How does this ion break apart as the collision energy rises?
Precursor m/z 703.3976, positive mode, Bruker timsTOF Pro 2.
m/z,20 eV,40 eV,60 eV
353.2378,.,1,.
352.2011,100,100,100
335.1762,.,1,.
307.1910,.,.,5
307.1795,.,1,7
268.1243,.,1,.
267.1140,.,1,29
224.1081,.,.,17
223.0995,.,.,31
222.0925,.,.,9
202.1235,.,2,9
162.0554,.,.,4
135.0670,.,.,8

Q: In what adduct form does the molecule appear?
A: [2M+H]+
Q: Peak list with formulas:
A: 352.2011 C21H26N3O2+; 267.1140 C16H15N2O2+; 224.1081 C15H14NO+
Q: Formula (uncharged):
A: C21H25N3O2
Q: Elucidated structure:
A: NC(=O)C(NC(=O)c1ccc(CN2CCCCC2)cc1)c1ccccc1
